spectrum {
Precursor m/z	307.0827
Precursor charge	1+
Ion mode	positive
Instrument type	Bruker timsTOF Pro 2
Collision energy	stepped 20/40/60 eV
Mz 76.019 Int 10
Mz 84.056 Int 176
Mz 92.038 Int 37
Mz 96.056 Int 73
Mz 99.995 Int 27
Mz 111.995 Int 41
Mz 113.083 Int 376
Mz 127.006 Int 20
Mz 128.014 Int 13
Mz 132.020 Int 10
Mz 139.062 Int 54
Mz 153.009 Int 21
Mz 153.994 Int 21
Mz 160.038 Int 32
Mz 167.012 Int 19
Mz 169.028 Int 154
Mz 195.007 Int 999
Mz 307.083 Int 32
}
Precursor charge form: [M+H]+. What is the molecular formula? C11H11ClN8O. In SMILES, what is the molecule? n1cn(C)c(CNC(=O)Nc2nc3cc(Cl)ccn3n2)n1.
